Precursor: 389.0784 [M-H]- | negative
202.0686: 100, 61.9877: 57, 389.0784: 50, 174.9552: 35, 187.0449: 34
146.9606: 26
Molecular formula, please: C19H19FN2O2S2
How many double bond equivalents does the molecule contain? 11
Please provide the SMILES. Cc1nc(-c2cccc(C)c2)sc1CCNS(=O)(=O)c1ccccc1F
Which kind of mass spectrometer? Orbitrap ID-X
Collision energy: merged NCE 20/30/60
